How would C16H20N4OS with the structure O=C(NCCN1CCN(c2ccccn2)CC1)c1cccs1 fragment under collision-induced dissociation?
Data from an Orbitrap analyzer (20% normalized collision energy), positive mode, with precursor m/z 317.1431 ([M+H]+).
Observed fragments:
[317.1428 | 100 "C16H21N4OS+" / 154.0320 | 45 "C7H8NOS+" / 121.0759 | 42 "C7H9N2+" / 164.1182 | 14 "C9H14N3+" / 299.1326 | 4 "C16H19N4S+" / 147.0915 | 3 "C9H11N2+"]
